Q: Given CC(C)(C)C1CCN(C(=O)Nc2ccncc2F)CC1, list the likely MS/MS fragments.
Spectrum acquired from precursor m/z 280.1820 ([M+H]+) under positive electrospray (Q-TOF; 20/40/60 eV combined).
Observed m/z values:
m/e	112.113	114.036	126.092	126.129	139.031	142.160	168.139	280.183
relative abundance	2	5	2	2	87	66	17	100
assignment	C7H14N+	-	-	C8H16N+	C6H4FN2O+	C9H20N+	C10H18NO+	C15H23FN3O+
CCS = 173.3
